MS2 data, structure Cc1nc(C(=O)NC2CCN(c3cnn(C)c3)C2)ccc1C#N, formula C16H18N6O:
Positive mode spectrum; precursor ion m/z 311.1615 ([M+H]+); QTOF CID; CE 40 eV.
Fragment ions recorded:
30-100%: 150.1031 [C8H12N3+], 108.0556 [C5H6N3+]
5-30%: 117.0450 [C7H5N2+], 148.0869 [C8H10N3+], 110.0713 [C5H8N3+], 133.0757 [C8H9N2+], 95.0605 [C5H7N2+], 193.1091 [C9H13N4O+], 123.0917 [C7H11N2+], 92.0494 [C6H6N+], 109.0757 [C6H9N2+], 119.0603 [C7H7N2+], 121.0765 [C7H9N2+], 176.0826 [C9H10N3O+], 149.0953, 83.0612 [C4H7N2+], 80.0496 [C5H6N+], 122.0720 [C6H8N3+]
0-5%: 106.0651, 135.0805
Collision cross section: 181.3
